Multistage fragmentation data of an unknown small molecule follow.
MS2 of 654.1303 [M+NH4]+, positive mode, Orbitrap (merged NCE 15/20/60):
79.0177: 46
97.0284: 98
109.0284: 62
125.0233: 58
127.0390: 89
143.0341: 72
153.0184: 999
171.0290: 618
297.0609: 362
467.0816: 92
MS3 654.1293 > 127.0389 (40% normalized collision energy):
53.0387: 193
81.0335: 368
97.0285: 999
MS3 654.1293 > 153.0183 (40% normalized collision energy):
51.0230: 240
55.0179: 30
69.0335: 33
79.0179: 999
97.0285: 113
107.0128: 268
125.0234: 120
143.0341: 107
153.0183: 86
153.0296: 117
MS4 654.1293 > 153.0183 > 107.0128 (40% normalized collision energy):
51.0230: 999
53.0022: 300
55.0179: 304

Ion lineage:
C27H28NO18+ -(C21H21NO15)-> C6H7O3+
C27H28NO18+ -(C20H23NO14)-> C7H5O4+ -(CH2O2)-> C6H3O2+
Q: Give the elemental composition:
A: C27H24O18
Q: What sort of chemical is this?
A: Tannins
Q: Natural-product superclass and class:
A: Shikimates and Phenylpropanoids > Phenolic acids (C6-C1)
Q: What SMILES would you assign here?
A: O=C(OCC1OC(OC(=O)c2cc(O)c(O)c(O)c2)C(O)C(OC(=O)c2cc(O)c(O)c(O)c2)C1O)c1cc(O)c(O)c(O)c1
Q: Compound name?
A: 1,3,6-Tris-o-(3,4,5-trihydroxybenzoyl)hexopyranose
